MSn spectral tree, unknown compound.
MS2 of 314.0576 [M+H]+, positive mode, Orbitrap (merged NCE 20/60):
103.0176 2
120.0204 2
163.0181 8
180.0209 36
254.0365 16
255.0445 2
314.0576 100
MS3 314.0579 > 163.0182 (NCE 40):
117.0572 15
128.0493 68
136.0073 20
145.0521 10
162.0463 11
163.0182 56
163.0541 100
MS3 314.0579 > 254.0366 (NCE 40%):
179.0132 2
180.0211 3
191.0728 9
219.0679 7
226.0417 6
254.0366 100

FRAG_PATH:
C17H13ClNO3+ -(C2H4O2)-> C15H9ClNO+
FORMULA	C17H12ClNO3
SMILES	COC(=O)c1ccc(Oc2ccnc3cc(Cl)ccc23)cc1
NAME	methyl 4-[(7-chloro-4-quinolinyl)oxy]benzoate
